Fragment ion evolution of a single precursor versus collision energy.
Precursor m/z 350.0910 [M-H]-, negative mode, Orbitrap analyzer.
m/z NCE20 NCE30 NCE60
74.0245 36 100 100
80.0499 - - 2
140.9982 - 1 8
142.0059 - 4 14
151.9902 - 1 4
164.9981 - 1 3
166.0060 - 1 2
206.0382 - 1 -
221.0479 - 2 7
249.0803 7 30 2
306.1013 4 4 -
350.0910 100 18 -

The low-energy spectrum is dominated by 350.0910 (C16H17ClN3O4-), the high-energy spectrum by 74.0245 (C2H4NO2-).
Which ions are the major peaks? 249.0803 C13H14ClN2O-; 74.0245 C2H4NO2-. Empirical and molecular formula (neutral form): C16H18ClN3O4. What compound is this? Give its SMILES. O=C(O)CNC(=O)CN1CCC(c2nc3cc(Cl)ccc3o2)CC1.
